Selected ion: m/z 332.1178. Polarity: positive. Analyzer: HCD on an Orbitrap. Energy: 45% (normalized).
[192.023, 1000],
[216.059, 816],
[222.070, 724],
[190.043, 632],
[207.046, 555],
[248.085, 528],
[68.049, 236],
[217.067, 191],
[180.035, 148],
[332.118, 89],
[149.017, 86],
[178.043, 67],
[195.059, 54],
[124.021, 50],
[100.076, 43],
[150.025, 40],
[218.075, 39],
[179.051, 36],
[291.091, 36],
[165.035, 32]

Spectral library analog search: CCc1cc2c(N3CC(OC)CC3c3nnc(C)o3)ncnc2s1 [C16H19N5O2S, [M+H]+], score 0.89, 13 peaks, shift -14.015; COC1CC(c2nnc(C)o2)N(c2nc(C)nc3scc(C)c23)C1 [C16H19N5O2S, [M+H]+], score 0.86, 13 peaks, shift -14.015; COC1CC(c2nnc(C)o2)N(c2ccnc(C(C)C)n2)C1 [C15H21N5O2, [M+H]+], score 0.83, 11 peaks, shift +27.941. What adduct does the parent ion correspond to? [M+H]+. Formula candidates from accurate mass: C15H23ClNO3P (+0.3 ppm), C15H17N5O2S (+0.7 ppm), C15H14F5N3 (-0.8 ppm), C23H13N3 (-1.3 ppm), C12H15F2N5O4 (+4.0 ppm); 29 CHNOPSFCl formulas within 5 ppm. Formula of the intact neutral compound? C15H17N5O2S. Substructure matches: methoxy; pyrrolidine; thiophene; pyrimidine. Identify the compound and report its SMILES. c12ncnc(N3CC(OC)CC3c3nnc(C)o3)c1cc(C)s2.
